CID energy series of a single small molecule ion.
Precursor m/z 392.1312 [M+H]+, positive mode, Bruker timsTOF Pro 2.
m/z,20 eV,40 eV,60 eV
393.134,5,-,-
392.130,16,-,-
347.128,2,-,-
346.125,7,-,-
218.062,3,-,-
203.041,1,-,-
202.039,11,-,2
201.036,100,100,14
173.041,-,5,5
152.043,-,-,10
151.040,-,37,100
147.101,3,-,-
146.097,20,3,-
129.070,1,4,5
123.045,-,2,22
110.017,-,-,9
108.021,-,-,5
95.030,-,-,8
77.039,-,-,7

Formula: C20H19F2NO5
Smiles: COc1cc(C(=O)N2C(C(=O)O)CCC2c2ccccc2)ccc1OC(F)F
